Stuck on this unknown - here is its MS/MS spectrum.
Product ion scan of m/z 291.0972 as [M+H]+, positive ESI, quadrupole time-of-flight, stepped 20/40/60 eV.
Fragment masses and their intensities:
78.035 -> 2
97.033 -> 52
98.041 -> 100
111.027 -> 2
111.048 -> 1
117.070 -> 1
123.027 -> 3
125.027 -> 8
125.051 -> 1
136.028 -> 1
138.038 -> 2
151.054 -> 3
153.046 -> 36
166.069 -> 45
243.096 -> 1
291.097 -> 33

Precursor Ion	C15H16FN2OS+
Formula	C15H15FN2OS
Rdbe	9
Groups	amide, pyridine, thiophene, aryl fluoride
Smiles	CCC1c2ccsc2CCN1C(=O)c1ccncc1F
